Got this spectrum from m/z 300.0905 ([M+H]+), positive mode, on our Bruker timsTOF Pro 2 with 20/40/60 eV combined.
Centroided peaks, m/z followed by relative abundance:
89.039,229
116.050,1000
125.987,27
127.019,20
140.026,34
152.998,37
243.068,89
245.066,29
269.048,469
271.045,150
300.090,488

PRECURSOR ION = C16H15ClN3O+
FRAGMENTS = 269.048 C15H10ClN2O+; 116.050 C8H6N+; 89.039 C7H5+
FORMULA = C16H14ClN3O
GROUPS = amide, aniline nitrogen, nitrile, benzene ring, aryl chloride
NAME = 2-chloro-4-{[(4-cyanophenyl)methyl]amino}-N-methylbenzamide
SMILES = CNC(=O)c1ccc(NCc2ccc(C#N)cc2)cc1Cl
